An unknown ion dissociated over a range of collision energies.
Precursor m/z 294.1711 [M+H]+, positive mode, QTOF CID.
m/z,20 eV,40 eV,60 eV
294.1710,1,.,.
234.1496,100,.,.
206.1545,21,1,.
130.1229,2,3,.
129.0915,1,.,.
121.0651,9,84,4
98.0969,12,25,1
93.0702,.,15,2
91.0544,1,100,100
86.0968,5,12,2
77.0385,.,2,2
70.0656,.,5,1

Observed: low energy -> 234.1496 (C14H20NO2+) base peak; high energy -> 91.0544 (C7H7+) base peak.
Molecular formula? C16H23NO4. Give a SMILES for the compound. Cc1ccccc1OCC(=O)NC(CC)(CC)C(=O)OC.
